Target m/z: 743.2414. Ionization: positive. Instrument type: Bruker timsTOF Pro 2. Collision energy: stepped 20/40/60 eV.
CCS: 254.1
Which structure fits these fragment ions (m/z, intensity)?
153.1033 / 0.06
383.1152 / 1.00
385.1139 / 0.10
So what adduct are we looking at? [2M+Na]+
Monoisotopic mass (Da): 360.1256
Determine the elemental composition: C17H20N4O3S
Which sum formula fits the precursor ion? C34H40N8NaO6S2+
Peak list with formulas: 153.1033 C8H13N2O+
Suggested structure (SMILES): CCc1nn(C)c(OC)c1CNC(=O)c1nc(-c2ccco2)sc1C
